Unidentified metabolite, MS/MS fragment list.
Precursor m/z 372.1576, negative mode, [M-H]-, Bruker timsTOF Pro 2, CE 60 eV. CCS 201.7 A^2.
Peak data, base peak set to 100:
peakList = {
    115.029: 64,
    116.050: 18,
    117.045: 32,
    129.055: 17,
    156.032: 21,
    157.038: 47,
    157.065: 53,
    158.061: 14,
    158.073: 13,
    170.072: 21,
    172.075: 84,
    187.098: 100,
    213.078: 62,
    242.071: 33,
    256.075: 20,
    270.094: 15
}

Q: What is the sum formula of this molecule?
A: C20H19N7O
Q: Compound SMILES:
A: [nH]1c(C)nnc1-c1ccc(C(=O)Nc2ccccc2-c2nc(CC)n[nH]2)cc1
